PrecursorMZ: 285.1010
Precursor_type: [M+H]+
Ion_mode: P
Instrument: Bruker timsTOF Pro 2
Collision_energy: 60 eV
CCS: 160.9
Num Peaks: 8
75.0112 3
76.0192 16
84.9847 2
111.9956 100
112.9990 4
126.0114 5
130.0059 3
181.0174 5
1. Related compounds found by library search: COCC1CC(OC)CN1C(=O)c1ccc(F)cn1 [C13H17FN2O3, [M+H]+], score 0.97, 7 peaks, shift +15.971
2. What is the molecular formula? C13H17ClN2O3
3. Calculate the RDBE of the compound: 6
4. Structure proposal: COCC1CC(OC)CN1C(=O)c1ccc(Cl)cn1
